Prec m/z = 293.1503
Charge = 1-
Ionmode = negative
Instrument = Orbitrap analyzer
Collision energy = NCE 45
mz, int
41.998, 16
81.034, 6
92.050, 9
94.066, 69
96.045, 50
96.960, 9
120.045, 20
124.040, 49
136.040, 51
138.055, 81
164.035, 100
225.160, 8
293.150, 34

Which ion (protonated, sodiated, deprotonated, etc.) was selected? [M-H]-
Write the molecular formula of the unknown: C15H22N2O4
Assigned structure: CCC1(NC(=O)Cn2c(C)cc(O)cc2=O)CCOCC1
